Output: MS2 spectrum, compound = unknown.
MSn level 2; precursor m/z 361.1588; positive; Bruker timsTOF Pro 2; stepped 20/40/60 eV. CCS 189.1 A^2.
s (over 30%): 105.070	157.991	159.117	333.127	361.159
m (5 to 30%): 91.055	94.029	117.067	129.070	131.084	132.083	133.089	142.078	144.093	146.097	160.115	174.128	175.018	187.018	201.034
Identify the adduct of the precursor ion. [M+H]+. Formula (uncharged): C19H24N2O3S. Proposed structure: CCOc1ccncc1S(=O)(=O)N1CC(c2ccc(C)cc2)CC1C.
